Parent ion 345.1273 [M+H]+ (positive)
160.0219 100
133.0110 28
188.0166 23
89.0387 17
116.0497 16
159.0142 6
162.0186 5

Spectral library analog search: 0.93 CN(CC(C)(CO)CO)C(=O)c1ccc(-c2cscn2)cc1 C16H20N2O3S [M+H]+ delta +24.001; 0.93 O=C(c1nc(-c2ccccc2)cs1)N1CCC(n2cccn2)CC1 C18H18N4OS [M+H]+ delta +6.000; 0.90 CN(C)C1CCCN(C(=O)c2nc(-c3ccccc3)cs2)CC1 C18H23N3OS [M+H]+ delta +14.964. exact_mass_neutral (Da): 344.1195. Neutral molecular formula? C18H20N2O3S. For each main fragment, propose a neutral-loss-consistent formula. 188.0166 C10H6NOS+, 160.0219 C9H6NS+, 89.0387 C7H5+. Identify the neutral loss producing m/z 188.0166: C8H15NO2. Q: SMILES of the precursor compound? COC(=O)CC1CCCCN1C(=O)c1ccc(-c2cscn2)cc1. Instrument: Bruker timsTOF Pro 2. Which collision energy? 60 eV. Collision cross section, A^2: 182.6.
